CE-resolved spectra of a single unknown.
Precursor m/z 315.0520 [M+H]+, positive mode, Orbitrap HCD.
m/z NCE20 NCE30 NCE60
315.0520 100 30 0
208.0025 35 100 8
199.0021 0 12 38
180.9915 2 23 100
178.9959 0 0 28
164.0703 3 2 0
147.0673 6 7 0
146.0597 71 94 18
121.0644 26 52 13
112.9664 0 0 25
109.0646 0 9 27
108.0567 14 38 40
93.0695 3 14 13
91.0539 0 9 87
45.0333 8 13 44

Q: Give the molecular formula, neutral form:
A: C12H9F3N4OS
Q: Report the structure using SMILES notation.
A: Cc1cccc(OCc2nn3c(C(F)(F)F)nnc3s2)c1
